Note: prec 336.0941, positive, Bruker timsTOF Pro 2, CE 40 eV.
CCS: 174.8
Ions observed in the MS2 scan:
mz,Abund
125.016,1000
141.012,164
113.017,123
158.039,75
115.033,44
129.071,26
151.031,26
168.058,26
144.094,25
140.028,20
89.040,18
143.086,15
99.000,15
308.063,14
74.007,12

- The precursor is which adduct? [M+H]+
- Empirical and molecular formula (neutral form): C16H18ClN3OS
- List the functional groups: amide; benzene ring; aryl chloride
- Putative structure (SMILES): O=C(Cc1nnc(C)s1)NCC1(c2ccccc2Cl)CCC1
